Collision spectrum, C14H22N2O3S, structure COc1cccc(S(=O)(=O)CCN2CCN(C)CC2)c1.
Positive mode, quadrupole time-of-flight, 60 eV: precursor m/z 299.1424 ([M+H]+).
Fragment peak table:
5-30%: 77.0393 [C6H5+]; 83.0607 [C4H7N2+]; 92.0258 [C6H4O+]; 97.0762 [C5H9N2+]; 101.1077 [C5H13N2+]; 107.0500 [C7H7O+]; 108.0569 [C7H8O+]; 112.1005 [C6H12N2+]; 113.1082 [C6H13N2+] | >30%: 70.0657 [C4H8N+]; 84.0812 [C5H10N+]; 98.0841 [C5H10N2+]
Ion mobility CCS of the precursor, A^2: 167.9
